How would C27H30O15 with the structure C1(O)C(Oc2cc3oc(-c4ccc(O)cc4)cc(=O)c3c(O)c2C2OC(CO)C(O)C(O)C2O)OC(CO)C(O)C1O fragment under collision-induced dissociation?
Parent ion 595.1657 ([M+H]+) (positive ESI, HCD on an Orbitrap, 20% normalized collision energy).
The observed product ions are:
283.0604 (11), 313.0703 (67), 337.0700 (38), 367.0802 (56), 379.0807 (21), 397.0911 (38), 415.1015 (100), 433.1122 (39), 475.1228 (8), 499.1215 (3), 529.1335 (3), 577.1544 (8), 595.1646 (4)
